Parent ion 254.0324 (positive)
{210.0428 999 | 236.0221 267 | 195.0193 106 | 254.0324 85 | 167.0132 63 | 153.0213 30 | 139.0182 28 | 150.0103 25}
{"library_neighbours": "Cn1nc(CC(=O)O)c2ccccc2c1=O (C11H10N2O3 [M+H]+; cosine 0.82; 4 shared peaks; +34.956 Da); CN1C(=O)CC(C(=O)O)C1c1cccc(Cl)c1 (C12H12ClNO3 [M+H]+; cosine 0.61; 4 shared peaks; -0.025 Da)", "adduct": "[M+H]+", "candidate_formulas": "C10H8ClN3O3 (-1.2 ppm), C8H4FN5O4 (+1.5 ppm), C8H12FNO3S2 (+3.4 ppm), C11H3F4N3 (-4.7 ppm); 13 CHNOPSFCl formulas within 5 ppm", "formula": "C10H8ClN3O3", "fragments": "236.0221 C10H7ClN3O2+, 210.0428 C9H9ClN3O+, 195.0193 C8H6ClN3O+", "smiles": "COc1cc(C(=O)O)n(-c2ncccc2Cl)n1", "name": "1-(3-chloropyridin-2-yl)-3-methoxy-1H-pyrazole-5-carboxylic acid", "instrument": "Orbitrap ID-X", "collision_energy": "NCE 20%"}
